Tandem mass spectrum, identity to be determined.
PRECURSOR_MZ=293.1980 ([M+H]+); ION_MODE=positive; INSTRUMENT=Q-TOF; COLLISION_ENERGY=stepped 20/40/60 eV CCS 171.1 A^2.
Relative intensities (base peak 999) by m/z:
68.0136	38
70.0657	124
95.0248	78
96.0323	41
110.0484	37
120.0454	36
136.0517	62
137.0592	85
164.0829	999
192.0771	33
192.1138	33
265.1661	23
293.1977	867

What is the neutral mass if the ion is [M+H]+? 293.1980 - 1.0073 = 292.1907 Da.
Mass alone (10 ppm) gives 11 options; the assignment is C15H24N4O2, error +2.7 ppm, RDBE 6.
Fragment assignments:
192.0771 C9H10N3O2+, loss of C6H15N
164.0829 C8H10N3O+, loss of C7H15NO
136.0517 C6H6N3O+, loss of C9H19NO
120.0454 C7H6NO+, loss of C8H19N3O
110.0484 C5H6N2O+, loss of C10H19N2O
96.0323 C4H4N2O+, loss of C11H21N2O
95.0248 C4H3N2O+, loss of C11H22N2O
70.0657 C4H8N+, loss of C11H17N3O2; pyrrolinium (proline/pyrrolidine immonium)
68.0136 C3H2NO+, loss of C12H23N3O
We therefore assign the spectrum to CCOc1cc(N2CCCC2C(=O)N(CC)CC)ncn1, a compound of formula C15H24N4O2.
